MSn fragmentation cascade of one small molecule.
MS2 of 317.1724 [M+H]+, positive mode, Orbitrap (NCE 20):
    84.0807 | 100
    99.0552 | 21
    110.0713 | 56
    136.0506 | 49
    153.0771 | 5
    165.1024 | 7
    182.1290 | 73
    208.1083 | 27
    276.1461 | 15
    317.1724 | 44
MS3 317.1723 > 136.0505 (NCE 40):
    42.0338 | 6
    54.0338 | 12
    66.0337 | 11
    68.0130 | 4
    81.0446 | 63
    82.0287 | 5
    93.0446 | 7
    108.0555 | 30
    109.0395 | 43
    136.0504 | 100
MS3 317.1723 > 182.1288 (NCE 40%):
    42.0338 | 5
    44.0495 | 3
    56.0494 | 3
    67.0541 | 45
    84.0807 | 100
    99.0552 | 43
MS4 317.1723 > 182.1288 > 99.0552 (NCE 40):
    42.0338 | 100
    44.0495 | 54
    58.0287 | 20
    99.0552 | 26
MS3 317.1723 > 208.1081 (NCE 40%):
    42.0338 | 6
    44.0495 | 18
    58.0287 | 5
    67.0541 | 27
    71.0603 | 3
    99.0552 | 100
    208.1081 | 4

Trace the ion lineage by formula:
C15H21N6O2+ -(C9H15N3O)-> C6H6N3O+
C15H21N6O2+ -(C6H5N3O)-> C9H16N3O+ -(C5H9N)-> C4H7N2O+
C15H21N6O2+ -(C5H7N3)-> C10H14N3O2+
Question: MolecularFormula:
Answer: C15H20N6O2
Question: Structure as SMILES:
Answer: Cc1ncc(NC(=O)NC2CCCC2Oc2cnn(C)c2)cn1
